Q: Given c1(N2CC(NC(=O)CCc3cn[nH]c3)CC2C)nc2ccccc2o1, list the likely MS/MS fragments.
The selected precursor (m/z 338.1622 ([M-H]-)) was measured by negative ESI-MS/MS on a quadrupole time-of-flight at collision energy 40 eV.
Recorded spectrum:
mz,intensity,formula
93.0352,10,C6H5O-
98.0605,8,C5H8NO-
132.0327,100,
132.0455,15,C8H6NO-
133.0404,65,C7H5N2O-
174.0669,77,C9H8N3O-
216.1141,50,C12H14N3O-
258.1236,5,C14H16N3O2-
